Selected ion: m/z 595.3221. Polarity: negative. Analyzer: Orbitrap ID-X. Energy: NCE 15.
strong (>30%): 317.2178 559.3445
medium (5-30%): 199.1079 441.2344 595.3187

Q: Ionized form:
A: [M+Cl]-
Q: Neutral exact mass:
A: 560.3534
Q: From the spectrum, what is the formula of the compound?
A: C25H48N6O8
Q: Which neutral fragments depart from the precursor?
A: ClH (hydrogen chloride) to 559.3445
Q: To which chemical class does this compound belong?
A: Organic acids and derivatives > Carboxylic acids and derivatives > Carboxylic acid derivatives
Q: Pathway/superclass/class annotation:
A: Fatty acids > Fatty amides > N-acyl amines
Q: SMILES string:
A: C(CCNC(=O)CCC(=O)N(O)CCCCCN)CCN(O)C(=O)CCC(=O)NCCCCCN(O)C(C)=O
Q: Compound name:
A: deferoxamine
